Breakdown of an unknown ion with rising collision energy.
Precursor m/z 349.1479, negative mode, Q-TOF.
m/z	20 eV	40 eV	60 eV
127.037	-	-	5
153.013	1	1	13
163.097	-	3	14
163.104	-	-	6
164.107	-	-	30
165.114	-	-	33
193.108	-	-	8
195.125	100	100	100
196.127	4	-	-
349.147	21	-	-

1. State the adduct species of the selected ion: [M-H]-
2. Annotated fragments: 195.125 C9H15N4O-; 165.114 C8H13N4-; 163.097 C8H11N4-
3. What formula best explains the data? C17H20F2N4O2
4. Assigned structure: COCc1n[nH]c(C2CCCCN2C(=O)Cc2cccc(F)c2F)n1
